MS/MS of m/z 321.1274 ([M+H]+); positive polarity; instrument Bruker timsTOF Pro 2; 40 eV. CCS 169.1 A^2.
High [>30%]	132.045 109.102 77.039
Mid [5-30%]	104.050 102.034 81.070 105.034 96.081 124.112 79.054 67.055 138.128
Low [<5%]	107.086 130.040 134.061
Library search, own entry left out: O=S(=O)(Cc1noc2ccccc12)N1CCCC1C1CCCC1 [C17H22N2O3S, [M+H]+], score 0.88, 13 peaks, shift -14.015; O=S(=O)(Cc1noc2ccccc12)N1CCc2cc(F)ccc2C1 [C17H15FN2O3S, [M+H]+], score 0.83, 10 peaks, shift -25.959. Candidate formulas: C16H20N2O3S (+2.1 ppm), C21H17FO2 (-3.5 ppm), C10H20ClF3N4O2 (-8.0 ppm); 55 CHNOPSFCl formulas within 10 ppm. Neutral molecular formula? C16H20N2O3S. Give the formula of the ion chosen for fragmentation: C16H21N2O3S+. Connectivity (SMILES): C1CC(C2CCCN2S(=O)(=O)Cc2noc3ccccc23)C1.
